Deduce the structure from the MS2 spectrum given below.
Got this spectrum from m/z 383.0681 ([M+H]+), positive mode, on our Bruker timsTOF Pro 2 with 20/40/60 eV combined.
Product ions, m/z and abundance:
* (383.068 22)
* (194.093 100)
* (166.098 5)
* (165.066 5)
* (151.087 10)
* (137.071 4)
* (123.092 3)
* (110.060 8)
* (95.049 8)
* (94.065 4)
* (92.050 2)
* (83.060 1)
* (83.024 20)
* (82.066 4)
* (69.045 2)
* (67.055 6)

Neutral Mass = 382.0599
Fragments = 194.093 C9H12N3O2+, 166.098 C8H12N3O+, 165.066 C8H9N2O2+, 151.087 C8H11N2O+, 110.060 C6H8NO+, 95.049 C6H7O+, 83.024 C3H3N2O+, 67.055 C5H7+
Formula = C16H16Cl2N4O3
Rdbe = 10
Smiles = Cc1noc(C2CCCN(C(=O)C(=O)Nc3cccc(Cl)c3Cl)C2)n1
